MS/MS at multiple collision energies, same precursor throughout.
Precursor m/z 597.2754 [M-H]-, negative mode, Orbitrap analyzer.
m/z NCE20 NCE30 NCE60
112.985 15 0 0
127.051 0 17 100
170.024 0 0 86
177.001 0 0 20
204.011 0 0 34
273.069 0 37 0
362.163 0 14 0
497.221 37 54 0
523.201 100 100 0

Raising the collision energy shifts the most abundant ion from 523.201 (C27H31N4O5S-) to 127.051 (C5H7N2O2-).
FORMULA	C31H42N4O6S
NAME	cIAP1 ligand 1
SMILES	CC(C(=O)NC(C(=O)N1CCCC1c1nc(C(=O)c2cccc(O)c2)cs1)C1CCCCC1)N(C)C(=O)OC(C)(C)C
